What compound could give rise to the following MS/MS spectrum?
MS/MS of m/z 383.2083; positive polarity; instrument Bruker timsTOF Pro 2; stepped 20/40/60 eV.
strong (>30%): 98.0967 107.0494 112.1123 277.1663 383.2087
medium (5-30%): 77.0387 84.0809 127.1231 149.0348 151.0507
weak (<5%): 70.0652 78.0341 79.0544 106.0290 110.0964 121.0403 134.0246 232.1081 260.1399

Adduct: [M+H]+. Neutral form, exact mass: 382.2005. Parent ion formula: C21H27N4O3+. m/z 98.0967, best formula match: C6H12N+. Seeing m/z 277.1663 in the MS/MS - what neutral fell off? C7H6O. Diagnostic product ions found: 107.0494 = hydroxybenzyl; 77.0387 = phenyl. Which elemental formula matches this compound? C21H26N4O3. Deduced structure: CCN1CCCC1CN(Cc1ccc(O)cc1)C(=O)c1ccc(C(N)=O)nc1.
